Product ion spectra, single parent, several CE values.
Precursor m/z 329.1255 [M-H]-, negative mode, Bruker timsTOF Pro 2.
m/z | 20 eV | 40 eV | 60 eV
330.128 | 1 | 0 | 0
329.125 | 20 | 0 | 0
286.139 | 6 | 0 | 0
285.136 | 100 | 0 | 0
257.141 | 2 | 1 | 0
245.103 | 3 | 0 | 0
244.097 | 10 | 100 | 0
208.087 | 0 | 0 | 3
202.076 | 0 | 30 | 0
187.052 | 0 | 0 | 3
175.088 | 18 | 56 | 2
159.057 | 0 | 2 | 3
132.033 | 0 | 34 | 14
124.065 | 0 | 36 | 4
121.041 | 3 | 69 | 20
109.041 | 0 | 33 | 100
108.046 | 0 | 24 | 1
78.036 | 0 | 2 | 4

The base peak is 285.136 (C15H17N4O2-) when the collision energy is low and 109.041 (C5H5N2O-) when it is high.
Question: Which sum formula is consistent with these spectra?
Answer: C16H18N4O4
Question: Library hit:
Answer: 6-{[1-(3-cyclopropyl-1,2,4-oxadiazol-5-yl)-2-methylpropyl]carbamoyl}pyridine-3-carboxylic acid
Question: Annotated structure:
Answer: C1(c2noc(C(NC(=O)c3ccc(C(=O)O)cn3)C(C)C)n2)CC1
